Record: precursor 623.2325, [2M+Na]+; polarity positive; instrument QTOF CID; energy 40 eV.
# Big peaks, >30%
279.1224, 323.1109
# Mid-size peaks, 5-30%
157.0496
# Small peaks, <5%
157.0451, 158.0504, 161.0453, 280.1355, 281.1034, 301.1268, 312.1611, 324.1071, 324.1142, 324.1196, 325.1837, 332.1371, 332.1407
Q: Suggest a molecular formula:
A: C15H16N4O3
Q: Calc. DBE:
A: 10
Q: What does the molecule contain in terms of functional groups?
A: carboxylic acid; amide; benzene ring
Q: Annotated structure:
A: O=C(O)C1(C(=O)Nc2ccc3[nH]nnc3c2)CC2(CCC2)C1
